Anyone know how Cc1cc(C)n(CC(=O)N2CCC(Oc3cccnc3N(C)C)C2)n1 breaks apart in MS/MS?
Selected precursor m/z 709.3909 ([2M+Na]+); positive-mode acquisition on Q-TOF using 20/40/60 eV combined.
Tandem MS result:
strong (>30%): 366.1895
medium (5-30%): 230.1167
